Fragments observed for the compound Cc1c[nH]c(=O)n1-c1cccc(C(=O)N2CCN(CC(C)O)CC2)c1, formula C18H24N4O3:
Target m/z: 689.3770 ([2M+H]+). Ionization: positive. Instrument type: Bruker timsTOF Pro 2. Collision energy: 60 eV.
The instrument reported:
Peak m/z = 142.1121,201.0663,244.1087,345.1940
height = 5,100,16,62
